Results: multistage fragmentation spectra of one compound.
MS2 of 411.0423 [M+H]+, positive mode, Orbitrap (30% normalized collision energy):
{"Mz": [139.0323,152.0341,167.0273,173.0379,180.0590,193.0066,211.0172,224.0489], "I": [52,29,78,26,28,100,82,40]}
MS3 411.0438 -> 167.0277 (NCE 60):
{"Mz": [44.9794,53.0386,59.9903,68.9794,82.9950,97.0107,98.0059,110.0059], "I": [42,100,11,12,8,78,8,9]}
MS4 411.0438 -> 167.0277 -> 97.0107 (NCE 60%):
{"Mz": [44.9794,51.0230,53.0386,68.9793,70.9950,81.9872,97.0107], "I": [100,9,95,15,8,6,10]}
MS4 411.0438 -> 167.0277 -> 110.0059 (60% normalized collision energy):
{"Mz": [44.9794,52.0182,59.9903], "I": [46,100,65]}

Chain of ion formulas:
C15H15N4O6S2+ -(C8H8N2O5S)-> C7H7N2OS+ -(C2H3NO)-> C5H4NS+
Assigned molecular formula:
C15H14N4O6S2
Which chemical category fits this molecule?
Organoheterocyclic compounds > Lactams > Beta lactams
Structure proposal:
Nc1nc(C(=CCC(=O)O)C(=O)NC2C(=O)N3C(C(=O)O)=CCSC23)cs1
Which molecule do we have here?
ceftibuten
